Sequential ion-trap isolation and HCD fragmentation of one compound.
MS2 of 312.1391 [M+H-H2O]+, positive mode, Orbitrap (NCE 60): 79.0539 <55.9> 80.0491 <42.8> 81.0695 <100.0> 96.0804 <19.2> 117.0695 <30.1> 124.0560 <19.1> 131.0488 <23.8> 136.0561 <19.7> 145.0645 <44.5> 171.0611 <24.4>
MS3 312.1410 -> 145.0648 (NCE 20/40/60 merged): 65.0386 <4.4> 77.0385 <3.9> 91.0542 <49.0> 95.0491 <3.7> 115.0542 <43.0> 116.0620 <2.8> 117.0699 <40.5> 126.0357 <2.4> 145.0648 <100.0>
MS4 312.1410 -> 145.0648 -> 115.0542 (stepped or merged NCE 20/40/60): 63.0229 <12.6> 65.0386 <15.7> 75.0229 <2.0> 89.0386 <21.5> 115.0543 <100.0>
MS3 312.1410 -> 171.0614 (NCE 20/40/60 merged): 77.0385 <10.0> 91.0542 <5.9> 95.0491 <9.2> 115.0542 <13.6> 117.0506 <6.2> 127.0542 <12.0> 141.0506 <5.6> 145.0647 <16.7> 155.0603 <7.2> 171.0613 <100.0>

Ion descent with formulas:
C17H19BNO4+ -(C7H10BNO3)-> C10H9O+ -(CH2O)-> C9H7+
C17H19BNO4+ -(C7H11NO2)-> C10H8BO2+
formula	C17H20BNO5
smiles	c1ccc2occ(CC(NC(=O)C3CC4CCC3O4)B(O)O)c2c1
